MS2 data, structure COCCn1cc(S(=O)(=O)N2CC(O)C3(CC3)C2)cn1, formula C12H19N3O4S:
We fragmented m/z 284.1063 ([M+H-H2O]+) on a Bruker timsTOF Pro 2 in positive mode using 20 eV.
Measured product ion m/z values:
strong (>30%): 189.0337
medium (5-30%): 284.1072 94.0657 191.0277
weak (<5%): 173.0400 173.0365 190.0286 130.9931
